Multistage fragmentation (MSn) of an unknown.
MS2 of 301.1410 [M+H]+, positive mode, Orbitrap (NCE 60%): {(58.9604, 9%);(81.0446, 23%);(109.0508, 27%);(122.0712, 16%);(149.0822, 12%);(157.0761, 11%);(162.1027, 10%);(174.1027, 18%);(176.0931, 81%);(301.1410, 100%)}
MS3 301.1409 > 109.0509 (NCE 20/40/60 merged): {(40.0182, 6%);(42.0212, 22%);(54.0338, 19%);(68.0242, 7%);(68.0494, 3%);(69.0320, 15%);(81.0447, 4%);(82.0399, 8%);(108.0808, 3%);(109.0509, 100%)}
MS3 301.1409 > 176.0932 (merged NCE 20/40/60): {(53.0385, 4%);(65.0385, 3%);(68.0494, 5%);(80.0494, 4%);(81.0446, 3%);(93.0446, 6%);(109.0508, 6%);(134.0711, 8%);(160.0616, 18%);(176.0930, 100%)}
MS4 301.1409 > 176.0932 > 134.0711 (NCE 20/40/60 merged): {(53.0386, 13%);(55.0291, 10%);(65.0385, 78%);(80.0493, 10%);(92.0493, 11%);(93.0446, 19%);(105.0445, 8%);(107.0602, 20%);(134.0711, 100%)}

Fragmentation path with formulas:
C14H17N6O2+ -(C6H7NO2)-> C8H10N5+ -(CH2N2)-> C7H8N3+
Determine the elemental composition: C14H16N6O2. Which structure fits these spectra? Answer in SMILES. Cc1nc2ncnn2c(N2CC3C(=O)N(C)C(=O)C3C2)c1C.
